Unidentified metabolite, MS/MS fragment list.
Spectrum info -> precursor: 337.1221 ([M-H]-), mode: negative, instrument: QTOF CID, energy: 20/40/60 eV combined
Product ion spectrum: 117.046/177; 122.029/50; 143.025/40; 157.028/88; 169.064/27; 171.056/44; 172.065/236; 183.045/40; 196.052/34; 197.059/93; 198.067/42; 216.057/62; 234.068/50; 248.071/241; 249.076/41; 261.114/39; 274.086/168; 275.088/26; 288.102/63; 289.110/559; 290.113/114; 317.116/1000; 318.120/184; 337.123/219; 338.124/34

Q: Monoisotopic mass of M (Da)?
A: 338.1291
Q: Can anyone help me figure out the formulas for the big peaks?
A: 317.116 C17H13N6O-, 117.046 C7H5N2-
Q: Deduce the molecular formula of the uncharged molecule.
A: C17H15FN6O
Q: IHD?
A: 13
Q: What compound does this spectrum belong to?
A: N-[5-(5-cyclopropyl-1H-1,2,3,4-tetrazol-1-yl)-2-fluorophenyl]-6-methylpyridine-3-carboxamide
Q: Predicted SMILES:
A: Cc1ccc(C(=O)Nc2cc(-n3nnnc3C3CC3)ccc2F)cn1
